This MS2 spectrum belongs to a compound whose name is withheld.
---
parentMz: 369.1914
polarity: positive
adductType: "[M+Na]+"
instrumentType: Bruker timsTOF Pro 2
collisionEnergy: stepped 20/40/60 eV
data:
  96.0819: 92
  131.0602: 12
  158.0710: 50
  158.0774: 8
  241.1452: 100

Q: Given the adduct [M+Na]+, what is the neutral mass? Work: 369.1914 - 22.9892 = 346.2022 Da.
28 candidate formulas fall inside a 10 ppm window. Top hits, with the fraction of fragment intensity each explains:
C16H23FN8 -2.3 ppm, 97%
C18H26F4N2 -3.0 ppm, 95%
C18H26N4O3 +4.9 ppm, 100%
C23H26N2O -6.7 ppm, 97%
Most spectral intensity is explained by C18H26N4O3; it sits at +4.9 ppm with RDBE 8.
Product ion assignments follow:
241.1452 C14H17N4+, loss of C4H9NaO3
158.0710 C9H8N3+, loss of C9H18NNaO3
131.0602 C8H7N2+, loss of C10H19N2NaO3
96.0819 C6H10N+, loss of C12H16N3NaO3
Rough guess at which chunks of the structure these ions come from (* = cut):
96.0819 *CC1CCN(*)CC1
Answer: N2-{[1-(oxan-4-yl)piperidin-4-yl]methyl}pyridine-2,6-dicarboxamide; C18H26N4O3; NC(=O)c1cccc(C(=O)NCC2CCN(C3CCOCC3)CC2)n1
